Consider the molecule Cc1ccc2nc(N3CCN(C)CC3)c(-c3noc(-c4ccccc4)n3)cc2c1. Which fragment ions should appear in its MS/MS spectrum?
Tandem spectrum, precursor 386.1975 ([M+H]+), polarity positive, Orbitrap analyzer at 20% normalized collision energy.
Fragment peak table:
84.080 8 C5H10N+
265.145 3
303.124 8 C18H15N4O+
329.139 22 C20H17N4O+
386.197 100 C23H24N5O+
